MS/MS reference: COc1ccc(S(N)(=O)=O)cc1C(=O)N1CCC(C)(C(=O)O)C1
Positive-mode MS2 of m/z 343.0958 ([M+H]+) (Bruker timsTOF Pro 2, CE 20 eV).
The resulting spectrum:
BEGIN PEAKS
112.076   2
214.017   100
215.015   15
216.014   7
297.090   4
298.075   5
343.096   68
END PEAKS
CCS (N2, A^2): 177.8
